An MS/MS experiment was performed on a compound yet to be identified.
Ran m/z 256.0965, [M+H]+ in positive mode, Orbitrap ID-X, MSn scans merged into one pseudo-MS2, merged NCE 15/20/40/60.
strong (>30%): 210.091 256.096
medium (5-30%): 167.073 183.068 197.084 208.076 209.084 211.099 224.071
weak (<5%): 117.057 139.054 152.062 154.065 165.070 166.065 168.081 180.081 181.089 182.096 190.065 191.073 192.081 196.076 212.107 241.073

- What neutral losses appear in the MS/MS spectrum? CH2O2 (formic acid (or H2O + CO)) to 210.091
- What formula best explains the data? C15H13NO3
- What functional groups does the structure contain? carboxylic acid, benzene ring, pyridine
- 2D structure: CC(C(=O)O)c1ccc2c(c1)Cc1cccnc1O2
- Best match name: pranoprofen
